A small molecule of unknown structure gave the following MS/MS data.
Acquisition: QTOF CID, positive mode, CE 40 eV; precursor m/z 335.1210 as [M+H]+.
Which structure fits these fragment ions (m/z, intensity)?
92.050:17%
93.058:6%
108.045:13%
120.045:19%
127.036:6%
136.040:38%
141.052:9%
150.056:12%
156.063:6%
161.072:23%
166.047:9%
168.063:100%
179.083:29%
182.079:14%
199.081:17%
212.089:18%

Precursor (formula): C17H17F2N2O3+
Determine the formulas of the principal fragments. 212.089 C11H12F2NO+; 199.081 C10H11F2NO+; 182.079 C10H10F2N+; 168.063 C9H8F2N+; 141.052 C8H7F2+
Proposed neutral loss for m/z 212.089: C6H5NO2
Determine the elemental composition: C17H16F2N2O3
Any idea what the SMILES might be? O=C(O)c1cccnc1CN1CCOC(c2ccc(F)c(F)c2)C1
